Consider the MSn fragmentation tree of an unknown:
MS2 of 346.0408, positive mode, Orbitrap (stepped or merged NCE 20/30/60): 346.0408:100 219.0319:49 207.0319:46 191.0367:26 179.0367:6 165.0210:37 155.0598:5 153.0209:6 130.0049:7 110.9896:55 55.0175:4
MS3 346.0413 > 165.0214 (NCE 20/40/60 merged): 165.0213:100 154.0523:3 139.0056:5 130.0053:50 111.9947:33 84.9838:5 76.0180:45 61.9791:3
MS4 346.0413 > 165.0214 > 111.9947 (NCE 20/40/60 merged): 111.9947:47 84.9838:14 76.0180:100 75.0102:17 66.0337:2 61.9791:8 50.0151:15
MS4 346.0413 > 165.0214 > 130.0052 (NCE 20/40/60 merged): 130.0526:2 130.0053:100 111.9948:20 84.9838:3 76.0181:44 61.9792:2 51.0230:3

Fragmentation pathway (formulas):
C16H13ClN3O2S+ -(C8H7NO2S)-> C8H6ClN2+ -(C3H3N)-> C5H3ClN+
{"adduct": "[M+H]+", "formula": "C16H12ClN3O2S", "smiles": "c1c(Cl)ccc2nc3c(c(=O)n12)CN(C(=O)c1ccsc1)CC3"}
